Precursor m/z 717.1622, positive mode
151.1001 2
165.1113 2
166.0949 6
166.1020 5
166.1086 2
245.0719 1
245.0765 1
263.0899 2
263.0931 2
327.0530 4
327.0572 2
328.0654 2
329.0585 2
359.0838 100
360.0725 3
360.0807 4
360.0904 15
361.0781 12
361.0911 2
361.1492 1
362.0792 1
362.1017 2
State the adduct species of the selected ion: [2M+H]+
What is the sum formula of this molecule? C13H18N4O4S2
Tentative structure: COCc1nc2n(n1)CCCC2NS(=O)(=O)c1sccc1OC
What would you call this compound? 3-methoxy-N-[2-(methoxymethyl)-5H,6H,7H,8H-[1,2,4]triazolo[1,5-a]pyridin-8-yl]thiophene-2-sulfonamide
MS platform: Bruker timsTOF Pro 2
CE: 40 eV
